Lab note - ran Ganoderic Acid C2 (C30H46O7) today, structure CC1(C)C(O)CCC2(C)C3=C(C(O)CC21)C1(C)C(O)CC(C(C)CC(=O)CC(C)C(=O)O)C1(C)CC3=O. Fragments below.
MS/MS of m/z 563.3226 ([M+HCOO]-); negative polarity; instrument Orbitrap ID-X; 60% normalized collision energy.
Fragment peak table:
287.1643 100 C18H23O3-
301.1798 39 C19H25O3-
303.1955 29 C19H27O3-
151.1119 19 C10H15O-
287.2006 14 C19H27O2-
195.1017 12 C11H15O3-
235.1693 11 C15H23O2-
302.1880 11 C19H26O3-
149.0963 10 C10H13O-
162.0677 10 C10H10O2-
249.1487 10 C15H21O3-
79.0547 7 C6H7-
197.1174 6 C11H17O3-
179.1068 5 C11H15O2-
499.3062 5 C30H43O6-
285.1852 5 C19H25O2-
165.0912 5 C10H13O2-
163.0755 5 C10H11O2-
334.1779 5 C19H26O5-
437.3054 4 C29H41O3-
